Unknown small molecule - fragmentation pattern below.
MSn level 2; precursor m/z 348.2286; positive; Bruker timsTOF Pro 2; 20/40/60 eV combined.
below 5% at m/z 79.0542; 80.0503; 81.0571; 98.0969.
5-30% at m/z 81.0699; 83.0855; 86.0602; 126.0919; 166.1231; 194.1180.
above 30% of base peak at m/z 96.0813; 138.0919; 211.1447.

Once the [M+H]+ adduct is accounted for, M = 348.2286 - 1.0073 = 347.2213 Da.
Of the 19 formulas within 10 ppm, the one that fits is C19H29N3O3 (+1.2 ppm, RDBE 7).
Taking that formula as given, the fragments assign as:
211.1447 C11H19N2O2+, loss of C8H11NO
194.1180 C11H16NO2+, loss of C8H14N2O
166.1231 C10H16NO+, loss of C9H14N2O2
138.0919 C8H12NO+, loss of C11H18N2O2
126.0919 C7H12NO+, loss of C12H18N2O2
96.0813 C6H10N+, loss of C13H20N2O3
86.0602 C4H8NO+, loss of C15H22N2O2
83.0855 C6H11+, loss of C13H19N3O3
81.0699 C6H9+, loss of C13H21N3O3
Fragment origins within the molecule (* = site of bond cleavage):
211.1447 *NC(=O)C1CCC(NC(=O)C2CC2)CC1
194.1180 *C(=O)C1CCC(NC(=O)C2CC2)CC1
166.1231 *C1CCC(NC(=O)C2CC2)CC1
138.0919 *C(C)(C)c1c(C)noc1C
Final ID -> Cc1noc(C)c1C(C)(C)NC(=O)C1CCC(NC(=O)C2CC2)CC1 | C19H29N3O3
